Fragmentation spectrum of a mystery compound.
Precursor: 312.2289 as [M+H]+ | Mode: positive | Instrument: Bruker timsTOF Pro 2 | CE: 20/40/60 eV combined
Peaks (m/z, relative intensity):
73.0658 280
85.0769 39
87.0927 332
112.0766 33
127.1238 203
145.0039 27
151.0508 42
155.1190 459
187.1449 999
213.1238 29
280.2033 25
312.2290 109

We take [M+H]+, so the intact neutral weighs 312.2289 - 1.0073 = 311.2216 Da.
10 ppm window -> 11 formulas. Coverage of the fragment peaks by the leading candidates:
C9H29N9OS +0.1 ppm, 79%
C16H29N3O3 +2.4 ppm, 97%
C10H30N7O2P +5.7 ppm, 77%
C9H26FN9O2 +7.3 ppm, 77%
C11H27F2N7O -9.3 ppm, 75%
In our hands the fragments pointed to C16H29N3O3: +2.4 ppm, RDBE 4.
The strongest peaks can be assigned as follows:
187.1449 C9H19N2O2+, loss of C7H11NO
155.1190 C8H15N2O+, loss of C8H15NO2
151.0508 C7H7N2O2+, loss of C9H23NO
127.1238 C7H15N2+, loss of C9H15NO3
87.0927 C4H11N2+, loss of C12H19NO3
85.0769 C4H9N2+, loss of C12H21NO3
73.0658 C4H9O+, loss of C12H21N3O2
Cleaved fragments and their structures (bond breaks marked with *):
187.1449 *N1CCN(C(=O)C(C)(C)OC)CC1
87.0927 *N1CCN(*)CC1
85.0769 *N1CCN(*)CC1
73.0658 *C(C)(C)OC
Spectrum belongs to N-cyclohexyl-4-(2-methoxy-2-methylpropanoyl)piperazine-1-carboxamide (C16H29N3O3); structure given as COC(C)(C)C(=O)N1CCN(C(=O)NC2CCCCC2)CC1.
